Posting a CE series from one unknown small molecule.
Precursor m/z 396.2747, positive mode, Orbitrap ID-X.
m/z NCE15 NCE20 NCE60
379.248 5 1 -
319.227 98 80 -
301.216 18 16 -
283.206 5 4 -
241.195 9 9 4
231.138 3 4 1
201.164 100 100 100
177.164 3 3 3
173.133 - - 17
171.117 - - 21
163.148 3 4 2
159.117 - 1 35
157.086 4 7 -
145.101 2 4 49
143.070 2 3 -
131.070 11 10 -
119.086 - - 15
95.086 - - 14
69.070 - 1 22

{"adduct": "[M+NH4]+", "fragments": "319.227 C20H31O3+; 301.216 C20H29O2+; 201.164 C15H21+; 173.133 C13H17+; 171.117 C13H15+; 159.117 C12H15+; 145.101 C11H13+; 131.070 C6H11O3+", "formula": "C22H34O5", "name": "17-Acetoxygrindelic acid", "smiles": "CC(=O)OCC1=CCC2C(C)(C)CCCC2(C)C12CCC(C)(CC(=O)O)O2", "main_family": "Asteraceae"}
